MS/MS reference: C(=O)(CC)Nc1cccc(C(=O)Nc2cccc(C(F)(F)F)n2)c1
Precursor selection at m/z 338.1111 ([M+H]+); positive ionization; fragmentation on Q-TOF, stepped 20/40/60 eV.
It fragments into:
(92.050,10);(120.081,8);(133.053,4);(146.022,9) = C6H3F3N+;(148.076,32) = C9H10NO+;(176.071,100) = C10H10NO2+;(320.101,51) = C16H13F3N3O+;(338.112,67) = C16H15F3N3O2+
CCS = 176.0
